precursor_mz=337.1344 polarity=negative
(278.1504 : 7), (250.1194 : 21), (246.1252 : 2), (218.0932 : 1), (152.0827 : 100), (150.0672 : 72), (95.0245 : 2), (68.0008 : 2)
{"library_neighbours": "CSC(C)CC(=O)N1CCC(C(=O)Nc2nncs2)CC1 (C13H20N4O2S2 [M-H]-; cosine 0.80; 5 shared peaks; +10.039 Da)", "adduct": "[M-H]-", "candidate_formulas": "C15H22N4O3S (+1.2 ppm), C16H15FN8 (+3.9 ppm), C10H22F4N4O2S (+5.1 ppm), C15H25ClF2N2S (+6.4 ppm), C17H20F2N2O3 (-7.5 ppm); 52 CHNOPSFCl formulas within 10 ppm", "formula": "C15H22N4O3S", "precursor_ion": "C15H21N4O3S-", "smiles": "COC1(CC(=O)N2CCC(C(=O)Nc3nncs3)CC2)CCC1", "instrument": "Bruker timsTOF Pro 2", "collision_energy": "60 eV", "ccs": "186.9"}
